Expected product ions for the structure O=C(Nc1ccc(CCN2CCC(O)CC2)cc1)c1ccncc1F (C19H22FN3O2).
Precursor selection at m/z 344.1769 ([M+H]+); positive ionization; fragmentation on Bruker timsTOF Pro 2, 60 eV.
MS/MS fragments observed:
m/z INTENSITY
69.0136 4
76.0184 11
77.0387 17
91.0543 14
93.0701 11
96.0246 62
98.0403 13
103.0544 20
118.0647 2
121.0651 28
123.0356 5
124.0197 100
205.0759 2
223.0853 2
225.0825 3
CCS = 187.3
